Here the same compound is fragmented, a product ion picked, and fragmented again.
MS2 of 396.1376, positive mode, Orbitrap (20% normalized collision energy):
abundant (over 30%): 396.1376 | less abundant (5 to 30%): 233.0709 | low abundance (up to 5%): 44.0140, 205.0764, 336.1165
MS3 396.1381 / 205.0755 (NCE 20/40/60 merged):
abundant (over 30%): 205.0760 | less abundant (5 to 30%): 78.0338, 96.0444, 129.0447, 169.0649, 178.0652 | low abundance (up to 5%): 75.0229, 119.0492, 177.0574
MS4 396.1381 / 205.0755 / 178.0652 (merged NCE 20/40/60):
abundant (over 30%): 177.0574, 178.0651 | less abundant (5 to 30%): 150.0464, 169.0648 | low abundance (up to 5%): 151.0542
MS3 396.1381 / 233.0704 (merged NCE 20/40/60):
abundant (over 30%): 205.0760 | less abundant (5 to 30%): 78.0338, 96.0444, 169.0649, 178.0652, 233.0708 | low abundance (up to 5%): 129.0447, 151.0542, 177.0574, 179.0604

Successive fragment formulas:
C21H22N3O3S+, minus C7H13NO3S gives C14H9N2+, minus CHN gives C13H8N+
C21H22N3O3S+, minus C6H13NO2S gives C15H9N2O+
Question: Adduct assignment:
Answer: [M+H]+
Question: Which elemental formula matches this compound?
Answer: C21H21N3O3S
Question: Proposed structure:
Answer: COC(=O)C(CCSC)NC(=O)c1cc(-c2ccccn2)nc2ccccc12
